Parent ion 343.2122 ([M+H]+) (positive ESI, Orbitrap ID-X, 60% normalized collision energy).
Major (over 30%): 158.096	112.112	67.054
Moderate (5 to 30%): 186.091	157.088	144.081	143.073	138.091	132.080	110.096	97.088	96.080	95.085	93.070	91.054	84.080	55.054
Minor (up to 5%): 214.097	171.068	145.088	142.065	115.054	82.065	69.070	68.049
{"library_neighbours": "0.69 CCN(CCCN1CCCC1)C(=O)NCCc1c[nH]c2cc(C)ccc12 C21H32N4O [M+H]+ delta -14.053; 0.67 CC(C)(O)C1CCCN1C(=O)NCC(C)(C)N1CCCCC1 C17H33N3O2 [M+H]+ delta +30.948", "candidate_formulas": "C19H26N4O2 (-1.9 ppm), C14H29F3N4S (-4.6 ppm), C13H32Cl2N6 (-4.8 ppm); 18 CHNOPSFCl formulas within 5 ppm", "formula": "C19H26N4O2", "fragments": "138.091 C8H12NO+; 112.112 C7H14N+; 110.096 C7H12N+; 97.088 C6H11N+; 95.085 C7H11+; 84.080 C5H10N+; 67.054 C5H7+; 55.054 C4H7+", "smiles": "Cc1ccc(-n2nnc(CC(=O)N3CCCC3C(C)(C)O)c2C)cc1"}
